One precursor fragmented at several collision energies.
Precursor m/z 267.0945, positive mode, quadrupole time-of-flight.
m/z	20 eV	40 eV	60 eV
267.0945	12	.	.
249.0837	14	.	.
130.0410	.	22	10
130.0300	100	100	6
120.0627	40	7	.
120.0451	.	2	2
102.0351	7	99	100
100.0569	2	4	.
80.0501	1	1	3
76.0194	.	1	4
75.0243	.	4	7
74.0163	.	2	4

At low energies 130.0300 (C5H5FNO2+) dominates the spectrum; 102.0351 (C4H5FNO+) does so at high energies.
1. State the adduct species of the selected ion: [M+H]+
2. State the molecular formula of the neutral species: C13H12F2N2O2
3. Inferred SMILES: C1(CO)CC(F)(F)CN1C(=O)c1ccc(C#N)cc1
4. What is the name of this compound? 4-[4,4-difluoro-2-(hydroxymethyl)pyrrolidine-1-carbonyl]benzonitrile
